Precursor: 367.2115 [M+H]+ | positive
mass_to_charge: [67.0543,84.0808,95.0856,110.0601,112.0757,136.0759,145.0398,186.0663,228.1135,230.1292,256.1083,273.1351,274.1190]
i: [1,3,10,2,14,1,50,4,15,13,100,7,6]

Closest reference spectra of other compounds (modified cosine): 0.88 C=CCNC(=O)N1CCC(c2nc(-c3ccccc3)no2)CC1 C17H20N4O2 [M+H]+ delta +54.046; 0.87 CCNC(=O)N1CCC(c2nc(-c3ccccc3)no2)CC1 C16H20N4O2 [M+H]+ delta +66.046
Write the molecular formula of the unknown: C21H26N4O2
Looking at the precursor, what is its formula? C21H27N4O2+
Identify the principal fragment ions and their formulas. 256.1083 C14H14N3O2+, 228.1135 C13H14N3O+, 145.0398 C8H5N2O+
Proposed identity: N-[2-(cyclopent-1-en-1-yl)ethyl]-4-(3-phenyl-1,2,4-oxadiazol-5-yl)piperidine-1-carboxamide
Structure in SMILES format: O=C(NCCC1=CCCC1)N1CCC(c2nc(-c3ccccc3)no2)CC1
Which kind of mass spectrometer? Orbitrap ID-X
Collision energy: NCE 30%
